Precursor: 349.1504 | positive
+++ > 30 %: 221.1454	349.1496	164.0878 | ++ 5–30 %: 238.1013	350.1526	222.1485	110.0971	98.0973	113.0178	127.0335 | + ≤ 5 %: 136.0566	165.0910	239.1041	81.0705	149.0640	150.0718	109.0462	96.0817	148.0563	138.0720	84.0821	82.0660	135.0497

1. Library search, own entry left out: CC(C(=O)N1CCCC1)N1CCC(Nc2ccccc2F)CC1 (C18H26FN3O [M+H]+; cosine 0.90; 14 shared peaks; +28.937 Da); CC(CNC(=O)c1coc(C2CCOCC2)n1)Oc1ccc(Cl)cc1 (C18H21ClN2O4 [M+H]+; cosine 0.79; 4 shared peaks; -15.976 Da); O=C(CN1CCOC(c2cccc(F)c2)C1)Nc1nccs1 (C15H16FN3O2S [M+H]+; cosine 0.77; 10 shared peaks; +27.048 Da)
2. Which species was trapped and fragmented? [M+H]+
3. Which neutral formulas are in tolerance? C17H21FN4OS (+3.2 ppm), C16H23ClF2N2O2 (+4.3 ppm), C15H21N6O2P (-9.3 ppm); 68 CHNOPSFCl formulas within 10 ppm
4. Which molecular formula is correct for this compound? C17H21FN4OS
5. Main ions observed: 238.1013 C11H16N3OS+; 221.1454 C13H18FN2+; 164.0878 C10H11FN+; 110.0971 C7H12N+; 98.0973 C6H12N+
6. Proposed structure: CC(C(=O)Nc1nccs1)N1CCC(Nc2ccc(F)cc2)CC1
7. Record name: 2-{4-[(4-fluorophenyl)amino]piperidin-1-yl}-N-(1,3-thiazol-2-yl)propanamide
8. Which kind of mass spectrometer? Bruker timsTOF Pro 2
9. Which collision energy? 20/40/60 eV combined
10. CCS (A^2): 186.5
